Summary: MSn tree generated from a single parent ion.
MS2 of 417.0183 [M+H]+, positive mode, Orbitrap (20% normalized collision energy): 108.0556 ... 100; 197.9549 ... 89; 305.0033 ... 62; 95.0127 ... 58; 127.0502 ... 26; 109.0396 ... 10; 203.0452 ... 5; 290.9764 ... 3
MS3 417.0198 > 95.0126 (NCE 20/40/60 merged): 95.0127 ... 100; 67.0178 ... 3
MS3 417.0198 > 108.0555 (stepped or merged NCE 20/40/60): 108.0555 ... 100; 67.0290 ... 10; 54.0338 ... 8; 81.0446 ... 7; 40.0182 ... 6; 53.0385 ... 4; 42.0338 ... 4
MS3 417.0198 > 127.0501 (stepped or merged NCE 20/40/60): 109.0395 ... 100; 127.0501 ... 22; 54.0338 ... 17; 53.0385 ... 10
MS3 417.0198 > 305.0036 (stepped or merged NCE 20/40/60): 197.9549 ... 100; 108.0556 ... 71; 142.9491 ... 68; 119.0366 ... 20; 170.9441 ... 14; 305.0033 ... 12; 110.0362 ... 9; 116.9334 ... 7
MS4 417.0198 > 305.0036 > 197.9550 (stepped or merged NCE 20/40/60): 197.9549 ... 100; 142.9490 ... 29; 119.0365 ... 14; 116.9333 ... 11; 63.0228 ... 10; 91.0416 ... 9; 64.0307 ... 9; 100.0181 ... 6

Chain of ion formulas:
C17H14BrN4O4+ -(C12H11BrN4O2)-> C5H3O2+
C17H14BrN4O4+ -(C12H8BrNO4)-> C5H6N3+
C17H14BrN4O4+ -(C5H4O3)-> C12H10BrN4O+ -(C5H5N3)-> C7H5BrNO+
- Give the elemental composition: C17H13BrN4O4
- In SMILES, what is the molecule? N(N=Cc1cc(Br)ccc1OC(=O)c1ccco1)C(=O)c1cc(C)[nH]n1
